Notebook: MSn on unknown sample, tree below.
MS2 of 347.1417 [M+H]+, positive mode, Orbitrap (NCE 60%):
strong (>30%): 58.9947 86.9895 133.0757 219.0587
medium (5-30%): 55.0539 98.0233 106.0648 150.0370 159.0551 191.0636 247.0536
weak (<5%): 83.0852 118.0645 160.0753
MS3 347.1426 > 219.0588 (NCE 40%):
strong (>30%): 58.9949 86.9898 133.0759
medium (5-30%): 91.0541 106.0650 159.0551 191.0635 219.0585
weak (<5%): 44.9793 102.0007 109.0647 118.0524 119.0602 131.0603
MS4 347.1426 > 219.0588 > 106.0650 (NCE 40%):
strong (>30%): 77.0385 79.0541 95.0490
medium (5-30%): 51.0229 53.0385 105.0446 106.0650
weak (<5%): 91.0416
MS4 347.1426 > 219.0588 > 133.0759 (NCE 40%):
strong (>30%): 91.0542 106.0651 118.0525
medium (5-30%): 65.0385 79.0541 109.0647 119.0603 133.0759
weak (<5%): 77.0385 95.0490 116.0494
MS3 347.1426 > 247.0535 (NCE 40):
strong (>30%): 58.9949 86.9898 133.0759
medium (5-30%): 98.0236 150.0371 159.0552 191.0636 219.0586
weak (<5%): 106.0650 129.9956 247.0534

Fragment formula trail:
C18H23N2O3S+ -(C7H12O2)-> C11H11N2OS+ -(C4H3NOS)-> C7H8N+
C18H23N2O3S+ -(C7H12O2)-> C11H11N2OS+ -(C3H2OS)-> C8H9N2+
C18H23N2O3S+ -(C6H12O)-> C12H11N2O2S+
Determine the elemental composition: C18H22N2O3S. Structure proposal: Cc1ccc(N=C2SC(CC(=O)O)C(=O)N2C2CCCCC2)cc1. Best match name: 2-[3-cyclohexyl-2-(4-methylphenyl)imino-4-oxo-1,3-thiazolidin-5-yl]acetic acid.
